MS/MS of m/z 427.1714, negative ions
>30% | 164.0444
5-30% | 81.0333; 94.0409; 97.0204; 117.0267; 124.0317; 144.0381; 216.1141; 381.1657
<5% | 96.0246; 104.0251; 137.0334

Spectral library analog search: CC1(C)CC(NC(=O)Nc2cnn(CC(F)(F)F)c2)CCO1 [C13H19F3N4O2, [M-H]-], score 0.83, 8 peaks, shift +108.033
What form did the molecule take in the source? [M+HCOO]-
Formula: C17H21F3N6O
What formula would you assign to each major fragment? 381.1657 C17H20F3N6O-, 216.1141 C12H14N3O-, 164.0444 C5H5F3N3-, 144.0381 C5H4F2N3-, 124.0317 C5H3FN3-, 94.0409 C4H4N3-, 81.0333 C5H5O-
Annotated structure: C(c1ccncc1)N1CCC(NC(=O)Nc2cnn(CC(F)(F)F)c2)CC1
Which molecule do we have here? 1-{1-[(pyridin-4-yl)methyl]piperidin-4-yl}-3-[1-(2,2,2-trifluoroethyl)-1H-pyrazol-4-yl]urea
MS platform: Bruker timsTOF Pro 2
Collision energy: 40 eV
CCS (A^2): 207.4
